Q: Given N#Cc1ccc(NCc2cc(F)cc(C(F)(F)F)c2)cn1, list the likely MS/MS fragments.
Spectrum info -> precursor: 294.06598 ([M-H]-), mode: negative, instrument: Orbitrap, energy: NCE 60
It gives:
+++ (30-100%): 143.01085 / 163.01702 / 103.02970 | ++ (5-30%): 92.99526 | + (0-5%): 123.00478 / 118.04060
